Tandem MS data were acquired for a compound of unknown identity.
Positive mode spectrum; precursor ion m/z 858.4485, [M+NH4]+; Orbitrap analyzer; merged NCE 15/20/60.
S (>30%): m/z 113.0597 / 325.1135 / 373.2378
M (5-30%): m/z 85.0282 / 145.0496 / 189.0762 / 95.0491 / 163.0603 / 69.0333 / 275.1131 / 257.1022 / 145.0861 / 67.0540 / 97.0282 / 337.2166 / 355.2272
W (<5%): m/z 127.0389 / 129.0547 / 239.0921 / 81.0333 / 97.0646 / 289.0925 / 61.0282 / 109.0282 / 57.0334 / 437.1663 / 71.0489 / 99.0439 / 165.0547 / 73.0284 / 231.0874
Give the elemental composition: C42H64O17. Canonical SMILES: COC1CC(OC2CCC3(C)C(=CCC4C3CCC3(C)C(C5=CC(=O)OC5)CCC43O)C2)OC(C)C1OC1OC(COC2OC(CO)C(O)C(O)C2O)C(O)C(O)C1O.
